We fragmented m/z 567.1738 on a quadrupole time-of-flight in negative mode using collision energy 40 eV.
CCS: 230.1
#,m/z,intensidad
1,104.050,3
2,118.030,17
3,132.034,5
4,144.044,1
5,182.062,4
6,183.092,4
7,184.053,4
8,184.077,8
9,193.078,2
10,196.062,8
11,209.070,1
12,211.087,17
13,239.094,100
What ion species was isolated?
[2M-H]-
Mass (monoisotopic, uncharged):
284.0909
Formula:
C14H12N4O3
Interpreted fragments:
239.094 C13H11N4O-, 118.030 C7H4NO-
SMILES:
Cn1nncc1C=C(CC(=O)O)c1nc2ccccc2o1
